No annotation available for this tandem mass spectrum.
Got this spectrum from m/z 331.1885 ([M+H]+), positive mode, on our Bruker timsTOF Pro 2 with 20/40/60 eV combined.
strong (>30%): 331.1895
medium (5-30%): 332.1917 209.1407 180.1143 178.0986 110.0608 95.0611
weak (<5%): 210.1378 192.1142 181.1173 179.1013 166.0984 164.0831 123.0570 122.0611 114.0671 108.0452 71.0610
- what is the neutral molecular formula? C16H22N6O2
- Elucidated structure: CN(C)c1nc(O)cc(C2CCN(C(=O)Cc3cnn(C)c3)C2)n1
- Structure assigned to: 1-{3-[2-(dimethylamino)-6-hydroxypyrimidin-4-yl]pyrrolidin-1-yl}-2-(1-methyl-1H-pyrazol-4-yl)ethan-1-one
